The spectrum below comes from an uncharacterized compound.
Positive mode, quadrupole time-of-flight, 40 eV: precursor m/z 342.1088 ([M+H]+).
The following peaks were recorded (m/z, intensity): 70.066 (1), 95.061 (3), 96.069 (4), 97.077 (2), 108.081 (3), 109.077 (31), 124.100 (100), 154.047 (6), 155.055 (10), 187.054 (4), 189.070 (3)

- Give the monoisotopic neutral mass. 341.1010
- Which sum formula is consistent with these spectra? C15H17F2N3O2S
- Groups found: aniline nitrogen; sulfonamide; benzene ring; pyrazole; aryl fluoride
- Translate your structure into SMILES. CCn1nc(C)c(S(=O)(=O)N2CCc3c(F)cc(F)cc32)c1C
